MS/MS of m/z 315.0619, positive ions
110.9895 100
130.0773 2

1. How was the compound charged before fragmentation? [M+H]+
2. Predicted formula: C16H14N2OS2
3. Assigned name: N-[4-(2,5-dimethylphenyl)-1,3-thiazol-2-yl]thiophene-2-carboxamide
4. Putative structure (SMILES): Cc1ccc(C)c(-c2csc(NC(=O)c3cccs3)n2)c1
5. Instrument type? Orbitrap ID-X
6. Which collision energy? NCE 60
